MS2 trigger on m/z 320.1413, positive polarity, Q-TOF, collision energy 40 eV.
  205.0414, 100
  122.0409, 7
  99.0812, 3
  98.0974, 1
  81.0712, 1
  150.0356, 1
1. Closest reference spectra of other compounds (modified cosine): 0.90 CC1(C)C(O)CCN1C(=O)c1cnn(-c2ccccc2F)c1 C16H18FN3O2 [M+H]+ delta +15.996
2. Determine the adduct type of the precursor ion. [M+H]+
3. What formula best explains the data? C16H18FN3O3
4. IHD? 9
5. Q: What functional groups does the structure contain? amide, benzene ring, pyrazole, aryl fluoride
6. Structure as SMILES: CC1(CNC(=O)c2nn(-c3ccccc3F)cc2O)CCCO1
